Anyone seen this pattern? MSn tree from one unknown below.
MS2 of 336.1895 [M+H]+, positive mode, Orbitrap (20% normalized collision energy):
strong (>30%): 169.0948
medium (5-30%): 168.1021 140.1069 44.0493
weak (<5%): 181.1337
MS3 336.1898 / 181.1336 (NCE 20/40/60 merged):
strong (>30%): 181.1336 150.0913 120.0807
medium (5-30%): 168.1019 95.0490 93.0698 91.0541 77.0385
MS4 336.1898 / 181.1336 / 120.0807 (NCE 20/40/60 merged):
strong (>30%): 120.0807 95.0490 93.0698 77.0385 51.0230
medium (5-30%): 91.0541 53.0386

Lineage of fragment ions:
C15H25F3N3O2+, minus C5H8F3NO gives C10H17N2O+, minus C2H7NO gives C8H10N+
{"formula": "C15H24F3N3O2", "smiles": "O=C(NC(C)C(=O)N1CCN(CC(F)(F)F)CC1)C1CCCC1"}
